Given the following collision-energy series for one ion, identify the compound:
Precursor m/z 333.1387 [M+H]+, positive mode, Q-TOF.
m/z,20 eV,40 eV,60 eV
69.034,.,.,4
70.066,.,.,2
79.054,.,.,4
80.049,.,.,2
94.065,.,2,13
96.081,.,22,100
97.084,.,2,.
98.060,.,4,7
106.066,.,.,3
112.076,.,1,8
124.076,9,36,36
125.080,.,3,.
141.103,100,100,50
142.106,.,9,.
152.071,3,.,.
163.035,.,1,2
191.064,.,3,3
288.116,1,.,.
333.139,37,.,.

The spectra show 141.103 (C7H13N2O+) as the strongest signal at low energy, with 96.081 (C6H10N+) taking its place at high energy.
formula: C16H20N4O2S
smiles: C1(C(N)=O)CCN(C(C)C(=O)Nc2sc3c(c2C#N)CCC3)C1
